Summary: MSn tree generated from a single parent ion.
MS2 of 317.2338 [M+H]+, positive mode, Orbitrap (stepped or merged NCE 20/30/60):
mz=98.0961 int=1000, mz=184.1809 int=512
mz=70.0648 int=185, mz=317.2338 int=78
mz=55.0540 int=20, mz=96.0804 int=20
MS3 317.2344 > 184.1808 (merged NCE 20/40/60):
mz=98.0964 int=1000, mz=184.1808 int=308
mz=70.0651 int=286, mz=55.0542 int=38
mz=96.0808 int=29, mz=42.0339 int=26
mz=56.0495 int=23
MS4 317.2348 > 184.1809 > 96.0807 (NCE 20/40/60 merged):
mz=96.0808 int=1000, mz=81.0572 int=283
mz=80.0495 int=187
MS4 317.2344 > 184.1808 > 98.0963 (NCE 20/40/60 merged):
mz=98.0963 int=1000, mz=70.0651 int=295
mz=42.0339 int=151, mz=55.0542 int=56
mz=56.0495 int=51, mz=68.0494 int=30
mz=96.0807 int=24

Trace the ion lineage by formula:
C18H29N4O+ -(C8H7NO)-> C10H22N3+ -(C4H12N2)-> C6H10N+
C18H29N4O+ -(C8H7NO)-> C10H22N3+ -(C4H10N2)-> C6H12N+
Formula: C18H28N4O
Smiles: CN1CCCC(N2CCN(C(=O)NCc3ccccc3)CC2)C1
